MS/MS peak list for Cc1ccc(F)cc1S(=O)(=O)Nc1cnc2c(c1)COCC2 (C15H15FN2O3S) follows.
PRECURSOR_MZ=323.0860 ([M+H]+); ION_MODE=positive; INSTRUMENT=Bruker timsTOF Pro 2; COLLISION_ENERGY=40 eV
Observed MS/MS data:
93.0583 [22]
120.0690 [34]
123.0687 [2]
150.0793 [100] <C8H10N2O+>
323.0859 [4] <C15H16FN2O3S+>
Collision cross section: 174.0
